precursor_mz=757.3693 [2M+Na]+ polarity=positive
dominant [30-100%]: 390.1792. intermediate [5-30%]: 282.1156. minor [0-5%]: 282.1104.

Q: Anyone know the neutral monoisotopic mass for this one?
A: 367.1896
Q: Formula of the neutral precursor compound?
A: C21H25N3O3
Q: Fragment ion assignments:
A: 390.1792 C21H25N3NaO3+, 282.1104 C15H17NNaO3+
Q: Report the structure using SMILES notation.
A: COc1cc(C(=O)N2CCCC(C(=O)Nc3ccc(C)cn3)C2)ccc1C
Q: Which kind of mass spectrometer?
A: Bruker timsTOF Pro 2
Q: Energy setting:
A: 60 eV
Q: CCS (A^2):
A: 265.7
